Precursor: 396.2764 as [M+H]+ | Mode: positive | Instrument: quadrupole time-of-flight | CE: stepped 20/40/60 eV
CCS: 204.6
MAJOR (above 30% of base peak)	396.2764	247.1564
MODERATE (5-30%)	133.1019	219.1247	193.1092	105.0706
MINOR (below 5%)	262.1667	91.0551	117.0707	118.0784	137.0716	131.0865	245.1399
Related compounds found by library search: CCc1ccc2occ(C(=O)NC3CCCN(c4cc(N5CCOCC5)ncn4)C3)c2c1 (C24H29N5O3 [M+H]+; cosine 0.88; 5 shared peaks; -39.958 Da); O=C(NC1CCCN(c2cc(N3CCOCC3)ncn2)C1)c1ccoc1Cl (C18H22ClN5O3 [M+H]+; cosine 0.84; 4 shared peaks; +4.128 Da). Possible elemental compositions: C23H33N5O (+1.6 ppm), C19H39ClFN3O2 (-6.0 ppm), C20H43ClNO2P (-7.3 ppm); 24 CHNOPSFCl formulas within 10 ppm. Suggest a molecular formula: C23H33N5O. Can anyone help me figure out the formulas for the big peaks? 247.1564 C13H19N4O+; 219.1247 C11H15N4O+; 193.1092 C9H13N4O+; 133.1019 C10H13+; 105.0706 C8H9+. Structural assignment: C1(NCc2ccc(C(C)C)cc2)CCCN(c2cc(N3CCOCC3)ncn2)C1.
